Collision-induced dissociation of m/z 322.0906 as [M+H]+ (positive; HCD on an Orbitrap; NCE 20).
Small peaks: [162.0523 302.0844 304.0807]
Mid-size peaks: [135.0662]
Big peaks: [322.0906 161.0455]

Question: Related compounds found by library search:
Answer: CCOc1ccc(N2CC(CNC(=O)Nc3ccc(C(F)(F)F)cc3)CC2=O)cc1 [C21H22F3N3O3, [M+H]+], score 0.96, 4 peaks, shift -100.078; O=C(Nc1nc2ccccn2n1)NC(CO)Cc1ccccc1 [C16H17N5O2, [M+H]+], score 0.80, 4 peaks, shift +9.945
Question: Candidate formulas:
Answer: C14H10F3N5O (-1.3 ppm), C9H20ClNO9 (+2.1 ppm), C10H17FN5O2PS (+2.7 ppm), C11H11N7O5 (+3.6 ppm), C9H13F2N7O2S (+4.3 ppm); 32 CHNOPSFCl formulas within 5 ppm
Question: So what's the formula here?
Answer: C14H10F3N5O
Question: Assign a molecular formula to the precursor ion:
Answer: C14H11F3N5O+
Question: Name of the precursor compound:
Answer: 3-{[1,2,4]TRIAZOLO[1,5-A]PYRIDIN-8-YL}-1-[3-(TRIFLUOROMETHYL)PHENYL]UREA
Question: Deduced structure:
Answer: O=C(Nc1cccc(C(F)(F)F)c1)Nc1cccn2ncnc12
